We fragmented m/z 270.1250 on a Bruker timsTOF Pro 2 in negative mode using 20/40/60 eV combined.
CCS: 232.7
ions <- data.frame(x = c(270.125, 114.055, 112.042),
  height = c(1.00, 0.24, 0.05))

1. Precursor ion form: [M-H]-
2. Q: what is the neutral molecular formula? C15H17N3O2
3. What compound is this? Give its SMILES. O=C(O)C1CCCN1Cc1cnn(-c2ccccc2)c1
